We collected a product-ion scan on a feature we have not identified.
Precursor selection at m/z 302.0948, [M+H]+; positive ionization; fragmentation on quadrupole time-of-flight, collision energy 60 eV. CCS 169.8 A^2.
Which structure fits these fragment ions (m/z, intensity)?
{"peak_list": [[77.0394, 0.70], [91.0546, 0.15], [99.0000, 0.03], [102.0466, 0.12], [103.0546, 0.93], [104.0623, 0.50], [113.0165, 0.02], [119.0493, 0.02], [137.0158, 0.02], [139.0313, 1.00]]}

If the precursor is [M+H]+, then M = 302.0948 - 1.0073 = 301.0875 Da.
Searched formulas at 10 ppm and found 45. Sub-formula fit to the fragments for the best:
C12H13F2N3O4 +0.4 ppm, 100%
C10H16ClN7S -0.4 ppm, 100%
C13H17FNO4P -1.3 ppm, 100%
C17H16ClNO2 +1.9 ppm, 100%
C12H17Cl2N5 +4.7 ppm, 100%
On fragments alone C17H16ClNO2 and C12H17Cl2N5 are a draw. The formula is C17H16ClNO2 (+1.9 ppm, RDBE 10).
Key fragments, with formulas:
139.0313 C8H8Cl+, loss of C9H9NO2
104.0623 C8H8+, loss of C9H9ClNO2
103.0546 C8H7+, loss of C9H10ClNO2
102.0466 C8H6+, loss of C9H11ClNO2
91.0546 C7H7+, loss of C10H10ClNO2; benzyl/tropylium
77.0394 C6H5+, loss of C11H12ClNO2; phenyl
Which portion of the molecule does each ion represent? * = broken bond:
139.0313 *Cc1cc(Cl)ccc1C
104.0623 *Cc1cc(*)ccc1C
103.0546 *Cc1cc(*)ccc1C
102.0466 *Cc1cc(*)ccc1C
These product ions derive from c12ccccc1OCC2C(=O)NCc1cc(Cl)ccc1C, molecular formula C17H16ClNO2.
A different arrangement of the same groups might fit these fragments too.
